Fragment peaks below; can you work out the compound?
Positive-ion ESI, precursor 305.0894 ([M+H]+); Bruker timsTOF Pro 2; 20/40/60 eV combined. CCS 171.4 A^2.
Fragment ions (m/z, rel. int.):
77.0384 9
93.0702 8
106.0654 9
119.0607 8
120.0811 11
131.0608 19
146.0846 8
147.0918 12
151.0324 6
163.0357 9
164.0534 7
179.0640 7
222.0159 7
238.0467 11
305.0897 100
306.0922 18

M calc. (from [M+H]+): 305.0894 - 1.0073 = 304.0821 Da
The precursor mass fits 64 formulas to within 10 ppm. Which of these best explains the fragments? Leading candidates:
C14H16N4S2 +1.6 ppm, 88%
C11H17FN4OS2 -2.2 ppm, 83%
C13H18ClFN2OS +2.9 ppm, 82%
C11H14F2N4O2S +5.2 ppm, 88%
Rather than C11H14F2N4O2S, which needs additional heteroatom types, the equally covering C14H16N4S2 is selected (+1.6 ppm, RDBE 9).
Interpreting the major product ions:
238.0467 C10H12N3S2+, loss of C4H5N
120.0811 C8H10N+, loss of C6H7N3S2
106.0654 C7H8N+, loss of C7H9N3S2
93.0702 C7H9+, loss of C7H8N4S2
77.0384 C6H5+, loss of C8H12N4S2; phenyl
Hence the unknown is C(CCC#N)Sc1nnc(Nc2ccc(CC)cc2)s1, corresponding to C14H16N4S2.
